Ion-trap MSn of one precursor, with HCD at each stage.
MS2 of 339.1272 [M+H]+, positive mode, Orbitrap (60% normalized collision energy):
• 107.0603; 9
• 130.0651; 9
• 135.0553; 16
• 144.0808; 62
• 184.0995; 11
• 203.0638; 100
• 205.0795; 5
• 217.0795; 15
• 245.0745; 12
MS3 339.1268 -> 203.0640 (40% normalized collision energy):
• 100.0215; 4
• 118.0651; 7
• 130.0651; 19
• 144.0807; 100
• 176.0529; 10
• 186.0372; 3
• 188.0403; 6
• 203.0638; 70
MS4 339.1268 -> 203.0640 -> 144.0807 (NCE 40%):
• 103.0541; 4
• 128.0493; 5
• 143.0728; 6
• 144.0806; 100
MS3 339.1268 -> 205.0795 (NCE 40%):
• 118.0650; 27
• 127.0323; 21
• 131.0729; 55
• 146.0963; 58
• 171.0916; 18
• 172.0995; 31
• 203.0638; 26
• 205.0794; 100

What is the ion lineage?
C18H19N4OS+ -(C7H8N2O)-> C11H11N2S+ -(CHNS)-> C10H10N+
C18H19N4OS+ -(C7H6N2O)-> C11H13N2S+
FORMULA: C18H18N4OS
SMILES: Cc1nc(SCC(=O)Nc2ccccn2)n(-c2ccccc2)c1C
